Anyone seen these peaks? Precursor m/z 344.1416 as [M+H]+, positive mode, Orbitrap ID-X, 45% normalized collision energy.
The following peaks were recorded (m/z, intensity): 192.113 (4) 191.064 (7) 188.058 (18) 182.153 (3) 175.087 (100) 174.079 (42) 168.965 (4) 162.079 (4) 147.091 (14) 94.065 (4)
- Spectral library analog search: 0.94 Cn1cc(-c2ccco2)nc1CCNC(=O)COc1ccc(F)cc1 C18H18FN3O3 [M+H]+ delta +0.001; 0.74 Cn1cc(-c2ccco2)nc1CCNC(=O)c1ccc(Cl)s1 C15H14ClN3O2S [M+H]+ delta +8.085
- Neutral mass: 343.1339
- Which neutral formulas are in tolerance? C20H22ClNO2 (+1.2 ppm), C10H17N9O5 (-2.7 ppm), C14H17N9S (+4.5 ppm); 29 CHNOPSFCl formulas within 5 ppm
- Anyone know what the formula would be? C20H22ClNO2
- Assign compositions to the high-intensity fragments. 94.065 C6H8N+
- Propose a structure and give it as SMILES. c1cc(Cl)ccc1C(=O)N1CCC(CCOc2ccccc2)CC1
